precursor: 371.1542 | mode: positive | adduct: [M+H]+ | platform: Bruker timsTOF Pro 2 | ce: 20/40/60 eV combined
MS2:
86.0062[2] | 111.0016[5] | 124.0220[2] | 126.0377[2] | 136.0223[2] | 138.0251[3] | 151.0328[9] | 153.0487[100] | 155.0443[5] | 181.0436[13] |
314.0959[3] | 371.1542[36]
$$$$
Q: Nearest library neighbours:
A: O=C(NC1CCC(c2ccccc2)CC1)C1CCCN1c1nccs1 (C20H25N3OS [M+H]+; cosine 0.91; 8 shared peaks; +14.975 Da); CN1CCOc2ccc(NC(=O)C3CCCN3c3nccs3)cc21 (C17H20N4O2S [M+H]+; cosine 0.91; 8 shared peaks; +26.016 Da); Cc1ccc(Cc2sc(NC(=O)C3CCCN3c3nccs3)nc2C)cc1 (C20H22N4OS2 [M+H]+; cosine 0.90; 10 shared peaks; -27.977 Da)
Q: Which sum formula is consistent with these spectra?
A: C19H22N4O2S
Q: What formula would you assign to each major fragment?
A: 181.0436 C8H9N2OS+, 153.0487 C7H9N2S+, 151.0328 C7H7N2S+
Q: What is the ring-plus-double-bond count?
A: 11
Q: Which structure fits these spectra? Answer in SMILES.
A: O=C(NC1CC1)c1cccc(CNC(=O)C2CCCN2c2nccs2)c1
Q: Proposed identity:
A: N-{[3-(cyclopropylcarbamoyl)phenyl]methyl}-1-(1,3-thiazol-2-yl)pyrrolidine-2-carboxamide
